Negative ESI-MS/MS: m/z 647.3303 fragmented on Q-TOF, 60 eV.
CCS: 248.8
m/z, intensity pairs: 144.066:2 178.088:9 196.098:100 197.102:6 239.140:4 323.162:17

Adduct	[2M-H]-
Neutral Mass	324.1685
Formula	C16H24N2O5
Fragments	323.162 C16H23N2O5-; 239.140 C12H19N2O3-; 196.098 C10H14NO3-; 178.088 C10H12NO2-
Rdbe	6
Smiles	O=C(O)CC1CN(C(=O)C2CC(=O)N(C3CCCC3)C2)CCO1
